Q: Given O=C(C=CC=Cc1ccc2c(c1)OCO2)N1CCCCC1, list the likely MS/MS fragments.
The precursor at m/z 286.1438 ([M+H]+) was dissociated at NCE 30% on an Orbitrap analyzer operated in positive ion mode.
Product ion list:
69.0699 <42> = C5H9+
84.0808 <35> = C5H10N+
86.0964 <38> = C5H12N+
112.0757 <74> = C6H10NO+
115.0545 <21> = C9H7+
135.0442 <214> = C8H7O2+
143.0493 <43> = C10H7O+
151.0993 <20> = C9H13NO+
171.0444 <53> = C11H7O2+
173.0601 <43> = C11H9O2+
201.0550 <1000> = C12H9O3+
286.1448 <138> = C17H20NO3+
